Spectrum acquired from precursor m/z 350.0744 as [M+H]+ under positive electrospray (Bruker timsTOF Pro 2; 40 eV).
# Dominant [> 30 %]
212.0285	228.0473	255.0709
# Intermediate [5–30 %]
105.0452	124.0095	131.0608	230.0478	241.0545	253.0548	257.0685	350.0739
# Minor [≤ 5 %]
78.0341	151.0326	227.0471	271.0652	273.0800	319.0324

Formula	C14H15N5O2S2
Smiles	CNS(=O)(=O)CCNc1nc(-c2ccccn2)nc2sccc12
Name	N-methyl-2-{[2-(pyridin-2-yl)thieno[2,3-d]pyrimidin-4-yl]amino}ethane-1-sulfonamide
